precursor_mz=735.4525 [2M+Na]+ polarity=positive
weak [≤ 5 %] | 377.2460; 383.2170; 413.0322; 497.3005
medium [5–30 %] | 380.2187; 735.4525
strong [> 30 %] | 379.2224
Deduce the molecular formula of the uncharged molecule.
C19H28N6O
Q: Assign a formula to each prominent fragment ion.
379.2224 C19H28N6NaO+
Instrument:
Bruker timsTOF Pro 2
Which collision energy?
20 eV
Collision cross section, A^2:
275.1
